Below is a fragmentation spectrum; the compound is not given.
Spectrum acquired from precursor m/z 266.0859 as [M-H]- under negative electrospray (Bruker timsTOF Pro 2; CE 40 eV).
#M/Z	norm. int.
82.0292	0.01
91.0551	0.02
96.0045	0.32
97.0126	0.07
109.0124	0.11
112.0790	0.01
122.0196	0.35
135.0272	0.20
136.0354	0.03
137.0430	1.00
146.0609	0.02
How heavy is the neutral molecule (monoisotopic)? 267.0929. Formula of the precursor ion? C13H16NO3S-. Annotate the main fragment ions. 137.0430 C8H9S-, 135.0272 C8H7S-, 122.0196 C7H6S-, 109.0124 C6H5S-, 97.0126 C5H5S-, 96.0045 C5H4S-. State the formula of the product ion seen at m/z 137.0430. C8H9S-. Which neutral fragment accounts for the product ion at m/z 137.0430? C5H7NO3. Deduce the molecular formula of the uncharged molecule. C13H17NO3S. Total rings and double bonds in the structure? 6. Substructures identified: carboxylic acid; lactam; thiophene. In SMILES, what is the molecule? Cc1ccc(C2C(C(=O)O)CC(=O)N2C(C)C)s1.
